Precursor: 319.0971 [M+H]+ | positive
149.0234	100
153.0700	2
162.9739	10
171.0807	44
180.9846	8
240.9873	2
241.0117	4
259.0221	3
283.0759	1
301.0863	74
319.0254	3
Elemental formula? C20H14O4. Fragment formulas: 301.0863 C20H13O3+, 171.0807 C12H11O+, 149.0234 C8H5O3+. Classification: Benzophenones. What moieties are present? carboxylic acid, ketone, phenol, benzene ring. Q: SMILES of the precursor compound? O=C(O)c1ccccc1C(=O)c1ccc(O)c(-c2ccccc2)c1. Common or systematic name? Fendizoic acid. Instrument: Orbitrap ID-X. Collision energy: NCE 20.
